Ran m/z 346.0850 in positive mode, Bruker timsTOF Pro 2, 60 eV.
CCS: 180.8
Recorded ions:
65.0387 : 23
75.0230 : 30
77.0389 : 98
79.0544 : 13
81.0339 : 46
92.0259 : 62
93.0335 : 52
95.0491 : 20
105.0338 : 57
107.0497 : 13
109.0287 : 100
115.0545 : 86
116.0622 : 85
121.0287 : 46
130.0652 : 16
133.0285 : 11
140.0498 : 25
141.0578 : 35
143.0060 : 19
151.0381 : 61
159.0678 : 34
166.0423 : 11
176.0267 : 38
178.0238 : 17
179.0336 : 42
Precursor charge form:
[M+H]+
What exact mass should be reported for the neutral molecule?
345.0768
Which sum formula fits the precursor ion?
C18H17ClNO4+
m/z 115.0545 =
C9H7+
Informative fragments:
105.0338 = benzoyl; 77.0389 = phenyl
Which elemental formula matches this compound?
C18H16ClNO4
Degrees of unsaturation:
11
What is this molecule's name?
2-[3-(5-chloro-1,2,3,4-tetrahydroisoquinoline-2-carbonyl)phenoxy]acetic acid
Canonical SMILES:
O=C(O)COc1cccc(C(=O)N2CCc3c(Cl)cccc3C2)c1
